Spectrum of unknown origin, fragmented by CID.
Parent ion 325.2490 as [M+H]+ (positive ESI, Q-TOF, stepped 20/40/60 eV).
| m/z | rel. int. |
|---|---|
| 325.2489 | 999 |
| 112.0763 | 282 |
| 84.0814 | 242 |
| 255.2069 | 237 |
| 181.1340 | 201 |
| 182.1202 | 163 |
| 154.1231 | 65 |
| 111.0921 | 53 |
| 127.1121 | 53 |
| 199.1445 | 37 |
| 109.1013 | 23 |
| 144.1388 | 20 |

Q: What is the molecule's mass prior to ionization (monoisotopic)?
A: 324.2413
Q: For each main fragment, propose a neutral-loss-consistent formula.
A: 255.2069 C14H27N2O2+; 199.1445 C10H19N2O2+; 181.1340 C10H17N2O+; 154.1231 C9H16NO+; 127.1121 C8H15O+; 112.0763 C6H10NO+; 111.0921 C6H11N2+; 84.0814 C5H10N+
Q: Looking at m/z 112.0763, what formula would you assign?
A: C6H10NO+
Q: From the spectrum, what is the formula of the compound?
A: C18H32N2O3
Q: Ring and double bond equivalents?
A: 4
Q: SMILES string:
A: C1CCN(C(=O)CCC)CC1C(=O)NC(CC)C1CCOCC1
Q: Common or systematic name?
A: 1-butanoyl-N-[1-(oxan-4-yl)propyl]piperidine-3-carboxamide
